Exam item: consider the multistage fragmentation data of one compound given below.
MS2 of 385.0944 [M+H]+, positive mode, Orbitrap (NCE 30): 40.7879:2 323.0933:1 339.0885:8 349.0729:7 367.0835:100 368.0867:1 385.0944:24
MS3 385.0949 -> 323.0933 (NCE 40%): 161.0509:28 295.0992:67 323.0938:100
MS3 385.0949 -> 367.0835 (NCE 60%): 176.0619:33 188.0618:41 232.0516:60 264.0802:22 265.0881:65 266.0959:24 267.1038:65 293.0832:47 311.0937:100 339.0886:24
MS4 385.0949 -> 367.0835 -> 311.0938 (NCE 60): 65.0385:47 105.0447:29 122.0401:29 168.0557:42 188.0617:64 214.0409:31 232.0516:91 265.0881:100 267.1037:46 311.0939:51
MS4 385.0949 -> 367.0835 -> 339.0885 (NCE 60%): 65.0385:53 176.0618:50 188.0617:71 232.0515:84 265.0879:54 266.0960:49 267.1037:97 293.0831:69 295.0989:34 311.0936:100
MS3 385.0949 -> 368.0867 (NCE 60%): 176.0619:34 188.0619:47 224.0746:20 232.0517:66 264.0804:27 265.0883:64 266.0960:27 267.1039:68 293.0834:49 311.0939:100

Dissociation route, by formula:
C18H14FN4O5+ -(CH2O3)-> C17H12FN4O2+
C18H14FN4O5+ -(H2O)-> C18H12FN4O4+ -(C2O2)-> C16H12FN4O2+
C18H14FN4O5+ -(H2O)-> C18H12FN4O4+ -(CO)-> C17H12FN4O3+
1. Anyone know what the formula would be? C18H13FN4O5
2. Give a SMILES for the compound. O=C(O)c1ccc(Nc2nc(Nc3ccc(O)c(C(=O)O)c3)ncc2F)cc1
